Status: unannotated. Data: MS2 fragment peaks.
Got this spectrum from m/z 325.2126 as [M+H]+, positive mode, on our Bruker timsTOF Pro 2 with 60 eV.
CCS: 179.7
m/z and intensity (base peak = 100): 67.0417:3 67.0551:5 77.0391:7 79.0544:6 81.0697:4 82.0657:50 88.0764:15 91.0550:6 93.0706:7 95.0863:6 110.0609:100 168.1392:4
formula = C17H28N2O4
smiles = COCCN1CC(C(=O)N2CCC3(CCOCC3)C2C)CC1=O
